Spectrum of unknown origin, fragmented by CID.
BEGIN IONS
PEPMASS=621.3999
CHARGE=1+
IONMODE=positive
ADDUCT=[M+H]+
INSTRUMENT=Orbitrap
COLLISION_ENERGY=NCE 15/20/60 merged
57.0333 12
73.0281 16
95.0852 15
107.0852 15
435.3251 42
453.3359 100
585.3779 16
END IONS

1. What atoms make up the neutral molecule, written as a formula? C35H56O9
2. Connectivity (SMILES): CC12CCC34CC35CCC(OC3OCC(O)C(O)C3O)C(C)(C)C5CCC4C1(C)C(O)C13OC(CC(C)C12)C(C(C)(C)O)O3
3. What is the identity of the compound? Cimigenol 3-O-beta-D-xylopyranoside
